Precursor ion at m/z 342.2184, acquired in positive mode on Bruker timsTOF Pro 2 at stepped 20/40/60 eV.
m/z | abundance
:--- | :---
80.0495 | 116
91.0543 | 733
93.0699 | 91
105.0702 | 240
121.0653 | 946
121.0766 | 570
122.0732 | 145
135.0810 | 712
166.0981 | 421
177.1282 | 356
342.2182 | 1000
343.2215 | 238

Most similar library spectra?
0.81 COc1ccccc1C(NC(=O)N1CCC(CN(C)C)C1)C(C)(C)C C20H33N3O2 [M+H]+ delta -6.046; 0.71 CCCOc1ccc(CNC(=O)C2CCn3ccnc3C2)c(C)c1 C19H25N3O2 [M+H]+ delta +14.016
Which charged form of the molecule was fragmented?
[M+H]+
From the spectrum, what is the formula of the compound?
C20H27N3O2
Which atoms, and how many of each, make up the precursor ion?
C20H28N3O2+
Compound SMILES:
COc1ccccc1C(NC(=O)N(C)Cc1ccncc1)C(C)(C)C
Name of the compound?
3-[1-(2-methoxyphenyl)-2,2-dimethylpropyl]-1-methyl-1-[(pyridin-4-yl)methyl]urea
